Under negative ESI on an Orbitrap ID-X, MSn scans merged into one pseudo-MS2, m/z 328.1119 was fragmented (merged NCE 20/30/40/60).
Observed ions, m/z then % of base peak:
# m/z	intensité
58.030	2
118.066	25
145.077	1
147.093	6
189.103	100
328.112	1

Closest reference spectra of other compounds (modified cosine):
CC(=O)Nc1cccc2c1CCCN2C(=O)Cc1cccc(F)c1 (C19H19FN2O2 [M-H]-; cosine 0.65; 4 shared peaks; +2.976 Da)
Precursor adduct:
[M-H]-
What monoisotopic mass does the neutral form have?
329.1198
Formula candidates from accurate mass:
C17H19N3O2S (-1.9 ppm), C11H25Cl2N5S (-4.8 ppm), C17H16FN3O3 (+4.9 ppm); 28 CHNOPSFCl formulas within 5 ppm
So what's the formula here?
C17H19N3O2S
Neutral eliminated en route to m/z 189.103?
C6H5NOS
Proposed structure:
CC(=O)N1CCc2ccc(NC(=O)NCc3cccs3)cc2C1
